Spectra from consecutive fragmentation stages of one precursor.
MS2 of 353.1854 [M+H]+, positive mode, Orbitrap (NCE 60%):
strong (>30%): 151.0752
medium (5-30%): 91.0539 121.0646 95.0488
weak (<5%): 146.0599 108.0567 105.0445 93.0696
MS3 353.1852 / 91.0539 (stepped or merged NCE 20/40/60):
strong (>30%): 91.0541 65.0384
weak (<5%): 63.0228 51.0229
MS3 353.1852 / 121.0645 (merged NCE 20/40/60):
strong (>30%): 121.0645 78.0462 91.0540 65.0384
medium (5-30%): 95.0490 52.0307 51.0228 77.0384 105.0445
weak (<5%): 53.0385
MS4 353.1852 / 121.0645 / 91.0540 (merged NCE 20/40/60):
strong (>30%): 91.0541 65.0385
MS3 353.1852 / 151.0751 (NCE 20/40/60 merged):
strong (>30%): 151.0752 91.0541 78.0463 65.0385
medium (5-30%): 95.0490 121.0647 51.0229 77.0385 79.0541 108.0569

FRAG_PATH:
C21H25N2O3+, minus C14H18N2O3 gives C7H7+
C21H25N2O3+, minus C13H16N2O2 gives C8H9O+, minus CH2O gives C7H7+
C21H25N2O3+, minus C12H14N2O gives C9H11O2+
FORMULA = C21H24N2O3
SMILES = COc1cc(CN2CCCC(c3nc4ccccc4o3)C2)cc(OC)c1
